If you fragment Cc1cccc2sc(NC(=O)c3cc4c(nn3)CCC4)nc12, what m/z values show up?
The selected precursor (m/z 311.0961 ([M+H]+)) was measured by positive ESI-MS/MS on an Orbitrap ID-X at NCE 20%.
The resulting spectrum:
above 30% of base peak: 311.0960 [C16H15N4OS+]
5-30%: 121.0754 [C7H9N2+]; 254.0492
